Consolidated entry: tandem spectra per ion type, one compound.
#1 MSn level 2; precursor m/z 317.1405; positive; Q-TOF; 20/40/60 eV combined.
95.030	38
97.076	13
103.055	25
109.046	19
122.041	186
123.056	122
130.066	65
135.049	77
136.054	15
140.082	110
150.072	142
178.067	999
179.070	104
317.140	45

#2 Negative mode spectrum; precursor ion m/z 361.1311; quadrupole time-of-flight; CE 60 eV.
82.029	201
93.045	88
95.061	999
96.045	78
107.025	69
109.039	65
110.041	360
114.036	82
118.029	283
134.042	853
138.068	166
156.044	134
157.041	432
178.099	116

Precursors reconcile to 316.1332 from 317.1405 as [M+H]+, 316.1329 from 361.1311 as [M+HCOO]-.
What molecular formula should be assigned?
C16H17FN4O2
Assigned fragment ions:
from the [M+HCOO]- precursor, 157.041 C9H5N2O-, 134.042 C8H5FN-, 118.029 C7H4NO-, 110.041 C6H5FN-, 95.061 C5H7N2-
Top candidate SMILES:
Cc1nn(C)cc1C(=O)NC1CC(=O)N(c2ccccc2F)C1
